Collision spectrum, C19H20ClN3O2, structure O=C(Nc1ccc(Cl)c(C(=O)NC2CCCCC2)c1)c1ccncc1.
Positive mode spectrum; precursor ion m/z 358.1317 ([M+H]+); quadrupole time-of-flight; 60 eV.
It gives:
strong (>30%): 78.034 [C5H4N+] 79.042 [C5H5N+] 106.029 [C6H4NO+] 231.033 [C12H8ClN2O+]
medium (5-30%): 99.000 126.995 168.069 [C11H8N2+] 195.056 [C12H7N2O+] 196.063 203.037 [C11H8ClN2+] 259.027 [C13H8ClN2O2+]
